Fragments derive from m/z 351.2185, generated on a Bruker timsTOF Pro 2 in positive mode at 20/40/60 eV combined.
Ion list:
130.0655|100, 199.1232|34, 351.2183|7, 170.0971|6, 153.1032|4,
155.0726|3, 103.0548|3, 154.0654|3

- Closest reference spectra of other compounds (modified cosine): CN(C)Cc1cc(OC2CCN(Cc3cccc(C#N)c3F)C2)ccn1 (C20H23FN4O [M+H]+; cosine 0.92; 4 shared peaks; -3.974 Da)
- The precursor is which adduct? [M+H]+
- Give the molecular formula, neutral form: C21H26N4O
- Fragmentation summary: 199.1232 C13H15N2+; 170.0971 C12H12N+; 130.0655 C9H8N+
- Structure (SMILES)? CN(C)Cc1cc(OC2CCN(Cc3cccc4[nH]ccc34)C2)ccn1
